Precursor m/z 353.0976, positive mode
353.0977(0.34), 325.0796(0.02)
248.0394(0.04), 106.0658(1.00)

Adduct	[M+H]+
Candidate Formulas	C17H21O4PS (+1.4 ppm), C16H17FN2O4S (+2.9 ppm), C13H21ClF4O2S (+4.6 ppm), C13H21O9P (-5.7 ppm), C13H25Cl2F2O2P (-9.7 ppm); 125 CHNOPSFCl formulas within 10 ppm
Formula	C16H17FN2O4S
Precursor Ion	C16H18FN2O4S+
Fragments	248.0394 C9H11FNO4S+
Rdbe	9
Smiles	Cc1cc(C(=O)O)c(F)c(S(=O)(=O)N(C)C(C)c2ccccn2)c1
Instrument	Bruker timsTOF Pro 2
Collision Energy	20 eV
Ccs	176.8
